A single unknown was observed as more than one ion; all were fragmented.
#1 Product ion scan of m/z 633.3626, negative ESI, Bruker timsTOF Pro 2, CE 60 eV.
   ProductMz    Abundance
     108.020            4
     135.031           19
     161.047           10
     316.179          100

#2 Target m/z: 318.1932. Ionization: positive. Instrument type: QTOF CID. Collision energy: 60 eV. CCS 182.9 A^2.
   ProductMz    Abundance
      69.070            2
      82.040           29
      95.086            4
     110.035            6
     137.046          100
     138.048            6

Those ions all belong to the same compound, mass 317.1849 from 633.3626 as [2M-H]-, 317.1859 from 318.1932 as [M+H]+.
{"formula": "C16H23N5O2", "fragments": "from the [2M-H]- precursor, 316.179 C16H22N5O2-; 161.047 C7H5N4O-; 135.031 C5H3N4O-", "smiles": "CC(NC(=O)CC1CCCCC1C)c1nnc2c(=O)[nH]ccn12"}
